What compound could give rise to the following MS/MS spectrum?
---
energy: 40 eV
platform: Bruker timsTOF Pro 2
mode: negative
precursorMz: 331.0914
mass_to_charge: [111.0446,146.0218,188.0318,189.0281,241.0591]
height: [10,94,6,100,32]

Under [M-H]-, neutral M equals 331.0914 + 1.0073 = 332.0987 Da.
Formula: C14H15F3N2O4, +0.9 ppm, RDBE 7 (one of 80 candidates at 10 ppm).
Breaking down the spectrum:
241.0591 C11H8F3N2O-, loss of C3H6O3
189.0281 C7H4F3N2O-, loss of C7H10O3
146.0218 C6H3F3N-, loss of C8H11NO4
111.0446 C6H7O2-, loss of C8H7F3N2O2
Record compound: 2-{4-[5-(trifluoromethyl)pyridine-3-amido]oxan-4-yl}acetic acid [C14H15F3N2O4] C1CC(CC(=O)O)(NC(=O)c2cncc(C(F)(F)F)c2)CCO1
